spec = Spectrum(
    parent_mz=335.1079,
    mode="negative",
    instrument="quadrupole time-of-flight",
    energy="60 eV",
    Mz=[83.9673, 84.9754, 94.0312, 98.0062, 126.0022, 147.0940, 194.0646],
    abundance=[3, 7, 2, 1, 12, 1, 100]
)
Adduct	[M+CH3COO]-
Formula	C14H16N2O2S
Smiles	O=C1NCCCC1NC(=O)C1CSc2ccccc21
Name	N-(2-oxopiperidin-3-yl)-2,3-dihydro-1-benzothiophene-3-carboxamide
